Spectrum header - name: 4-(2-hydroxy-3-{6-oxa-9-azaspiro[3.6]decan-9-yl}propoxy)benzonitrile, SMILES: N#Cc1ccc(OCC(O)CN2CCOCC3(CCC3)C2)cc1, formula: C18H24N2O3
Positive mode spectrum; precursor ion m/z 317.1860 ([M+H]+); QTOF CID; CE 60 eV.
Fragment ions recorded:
{"data": [[75.0228,0.07],[77.0387,0.33],[79.0544,0.32],[81.0699,0.18],[94.0655,0.05],[100.0759,0.05],[102.0340,1.00],[103.0543,0.22],[104.0498,0.18],[110.0968,0.13],[112.0758,0.05],[120.0447,0.07],[124.1126,0.14],[130.0404,0.12],[130.0657,0.10],[132.0449,0.09]]}
